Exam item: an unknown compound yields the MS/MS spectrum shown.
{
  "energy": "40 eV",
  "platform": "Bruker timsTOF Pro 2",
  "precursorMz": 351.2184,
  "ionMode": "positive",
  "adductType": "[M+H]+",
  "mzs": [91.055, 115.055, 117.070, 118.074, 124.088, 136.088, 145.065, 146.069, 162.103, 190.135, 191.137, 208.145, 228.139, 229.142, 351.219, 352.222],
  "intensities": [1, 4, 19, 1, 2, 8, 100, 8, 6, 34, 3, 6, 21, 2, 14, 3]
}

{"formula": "C21H26N4O", "smiles": "O=C(NC1CCCN(c2cc(CC)ncn2)C1)c1cccc2c1CCC2"}
